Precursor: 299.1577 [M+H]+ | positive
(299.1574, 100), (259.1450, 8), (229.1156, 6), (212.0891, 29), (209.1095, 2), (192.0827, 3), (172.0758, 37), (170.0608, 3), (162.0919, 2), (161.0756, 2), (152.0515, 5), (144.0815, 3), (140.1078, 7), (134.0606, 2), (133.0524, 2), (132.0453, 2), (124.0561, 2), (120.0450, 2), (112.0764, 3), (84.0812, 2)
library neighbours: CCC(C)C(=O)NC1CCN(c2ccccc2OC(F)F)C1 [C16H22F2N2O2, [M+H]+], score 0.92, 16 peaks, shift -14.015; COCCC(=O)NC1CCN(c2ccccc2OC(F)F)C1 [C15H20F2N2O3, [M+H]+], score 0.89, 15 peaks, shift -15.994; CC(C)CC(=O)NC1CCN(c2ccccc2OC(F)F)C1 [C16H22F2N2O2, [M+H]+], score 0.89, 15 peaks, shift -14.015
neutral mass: 298.1493
candidate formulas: C10H26N4O2S2 (+2.4 ppm), C15H20F2N2O2 (+3.8 ppm), C18H19FN2O (+7.7 ppm), C11H27N2O3PS (+8.1 ppm), C14H28ClFOS (-9.8 ppm); 28 CHNOPSFCl formulas within 10 ppm
formula: C15H20F2N2O2
smiles: CC(C)C(=O)NC1CCN(c2ccccc2OC(F)F)C1
instrument: Bruker timsTOF Pro 2
collision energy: 20/40/60 eV combined
ccs: 161.8
